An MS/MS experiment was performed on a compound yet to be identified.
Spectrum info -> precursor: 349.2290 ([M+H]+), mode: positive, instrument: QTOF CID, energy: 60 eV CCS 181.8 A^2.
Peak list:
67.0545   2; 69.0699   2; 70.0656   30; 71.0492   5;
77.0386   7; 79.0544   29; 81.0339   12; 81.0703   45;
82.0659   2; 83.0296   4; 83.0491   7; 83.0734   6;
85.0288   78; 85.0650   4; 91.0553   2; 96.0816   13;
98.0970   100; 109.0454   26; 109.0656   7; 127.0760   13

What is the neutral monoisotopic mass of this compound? 348.2213. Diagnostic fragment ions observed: 109.0454 = fluorobenzyl; 77.0386 = phenyl. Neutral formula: C20H29FN2O2. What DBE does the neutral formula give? 7. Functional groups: amide, tertiary amine, benzene ring, piperidine, aryl fluoride. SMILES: CN1CCC(N(Cc2ccccc2F)C(=O)CCC2CCCO2)CC1.
